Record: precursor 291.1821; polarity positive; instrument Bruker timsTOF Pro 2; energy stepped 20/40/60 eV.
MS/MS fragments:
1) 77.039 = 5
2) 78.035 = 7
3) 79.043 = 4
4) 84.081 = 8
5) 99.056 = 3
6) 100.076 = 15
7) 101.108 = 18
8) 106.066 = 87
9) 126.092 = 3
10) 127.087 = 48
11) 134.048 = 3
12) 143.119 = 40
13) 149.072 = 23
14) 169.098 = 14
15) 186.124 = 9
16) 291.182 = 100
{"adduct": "[M+H]+", "formula": "C15H22N4O2", "smiles": "CC(=O)N1CCCN(C(=O)NC(C)c2cccnc2)CC1"}
